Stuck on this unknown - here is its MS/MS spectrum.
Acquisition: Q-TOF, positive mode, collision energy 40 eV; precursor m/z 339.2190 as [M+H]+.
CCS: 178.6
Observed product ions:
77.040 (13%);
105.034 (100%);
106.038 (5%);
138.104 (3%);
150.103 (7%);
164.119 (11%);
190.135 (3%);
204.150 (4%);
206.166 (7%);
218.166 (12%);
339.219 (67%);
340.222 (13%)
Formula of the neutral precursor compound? C20H26N4O. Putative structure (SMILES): CC(C)c1nccc(N2CCCC(CNC(=O)c3ccccc3)C2)n1.
